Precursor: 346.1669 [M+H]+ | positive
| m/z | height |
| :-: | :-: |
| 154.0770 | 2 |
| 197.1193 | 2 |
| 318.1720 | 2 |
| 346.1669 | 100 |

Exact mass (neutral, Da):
345.1601
What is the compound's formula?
C17H20FN5O2
Functional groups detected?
amide, piperazine, pyrimidine, aryl fluoride
Q: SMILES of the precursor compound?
c12noc(C(=O)N3CCN(c4ncnc(C)c4F)CC3)c1CCCC2
Instrument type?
Orbitrap ID-X
Which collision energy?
NCE 20
